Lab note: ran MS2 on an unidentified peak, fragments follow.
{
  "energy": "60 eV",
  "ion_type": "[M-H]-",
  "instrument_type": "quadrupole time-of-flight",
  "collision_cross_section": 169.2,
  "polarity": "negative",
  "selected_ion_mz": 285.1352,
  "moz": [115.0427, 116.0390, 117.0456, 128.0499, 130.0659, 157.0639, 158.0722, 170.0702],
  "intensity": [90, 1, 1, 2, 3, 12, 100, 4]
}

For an [M-H]- ion, the uncharged species has mass 285.1352 + 1.0073 = 286.1425 Da.
Formula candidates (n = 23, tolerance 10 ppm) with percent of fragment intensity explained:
C15H18N4O2 -1.7 ppm, 100%
C8H15FN10O +3.6 ppm, 100%
C13H17F3N4 +6.8 ppm, 98%
C11H14N10 +7.6 ppm, 100%
On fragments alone C15H18N4O2 and C11H14N10 are a draw. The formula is C15H18N4O2 (-1.7 ppm, RDBE 9).
Peak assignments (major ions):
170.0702 C10H8N3-, loss of C5H9NO2
158.0722 C9H8N3-, loss of C6H9NO2
These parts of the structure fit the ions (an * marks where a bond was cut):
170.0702 *CCc1nc(-c2ccccc2)n[nH]1
158.0722 *Cc1nc(-c2ccccc2)n[nH]1
Output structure O=C(NCCc1nc(-c2ccccc2)n[nH]1)C1CCCO1, formula C15H18N4O2.
